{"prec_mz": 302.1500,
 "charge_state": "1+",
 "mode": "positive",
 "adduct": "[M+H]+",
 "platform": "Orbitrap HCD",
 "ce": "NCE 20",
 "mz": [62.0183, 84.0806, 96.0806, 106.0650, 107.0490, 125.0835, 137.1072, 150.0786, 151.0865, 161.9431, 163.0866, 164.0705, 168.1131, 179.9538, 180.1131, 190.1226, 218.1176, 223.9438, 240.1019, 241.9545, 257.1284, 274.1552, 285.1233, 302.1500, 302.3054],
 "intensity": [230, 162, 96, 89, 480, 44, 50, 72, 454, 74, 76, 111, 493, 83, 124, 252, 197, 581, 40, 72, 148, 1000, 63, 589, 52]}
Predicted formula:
C16H19N3O3
Molecule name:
1-[4-(5-AMINO-1,2-OXAZOL-3-YL)PIPERIDIN-1-YL]-2-PHENOXYETHAN-1-ONE
Structure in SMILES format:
Nc1cc(C2CCN(C(=O)COc3ccccc3)CC2)no1
